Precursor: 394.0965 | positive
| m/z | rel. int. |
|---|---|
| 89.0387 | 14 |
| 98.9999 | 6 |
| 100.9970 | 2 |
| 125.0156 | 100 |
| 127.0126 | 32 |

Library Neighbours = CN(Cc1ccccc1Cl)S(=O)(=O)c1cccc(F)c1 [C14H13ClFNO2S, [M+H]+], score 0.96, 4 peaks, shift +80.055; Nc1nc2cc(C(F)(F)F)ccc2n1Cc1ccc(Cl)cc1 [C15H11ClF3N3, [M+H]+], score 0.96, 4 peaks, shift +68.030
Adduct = [M+H]+
Formula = C21H16ClN3O3
Groups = amide, benzene ring, pyrazole, aryl chloride
Smiles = Cc1ccc2oc(C(=O)Nc3ccnn3Cc3ccc(Cl)cc3)cc(=O)c2c1
Instrument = Bruker timsTOF Pro 2
Collision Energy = 60 eV
Ccs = 201.9
